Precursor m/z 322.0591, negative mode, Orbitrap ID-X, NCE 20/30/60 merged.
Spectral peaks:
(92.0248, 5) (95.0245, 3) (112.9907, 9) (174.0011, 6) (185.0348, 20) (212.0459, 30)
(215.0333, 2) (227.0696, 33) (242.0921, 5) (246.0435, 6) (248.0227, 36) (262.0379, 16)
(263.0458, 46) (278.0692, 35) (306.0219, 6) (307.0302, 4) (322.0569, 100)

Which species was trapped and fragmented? [M-H]-
Top-ranked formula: C14H14ClN3O4
Which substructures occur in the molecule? carboxylic acid, methoxy, aniline nitrogen, benzene ring, aryl chloride
Suggested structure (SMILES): COc1ccc(CNc2nc(Cl)cnc2C(=O)O)c(OC)c1
